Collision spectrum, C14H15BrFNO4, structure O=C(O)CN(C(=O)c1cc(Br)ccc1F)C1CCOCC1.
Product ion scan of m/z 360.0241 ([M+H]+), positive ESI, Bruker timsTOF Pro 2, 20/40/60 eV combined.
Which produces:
85.065/4% C5H9O+; 94.022/3% C6H3F+; 172.940/24% C6H3BrF+; 200.935/100% C7H3BrFO+; 229.962/8% C8H6BrFNO+; 257.957/11% C9H6BrFNO2+; 275.967/31% C9H8BrFNO3+
Ion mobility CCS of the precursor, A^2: 168.0
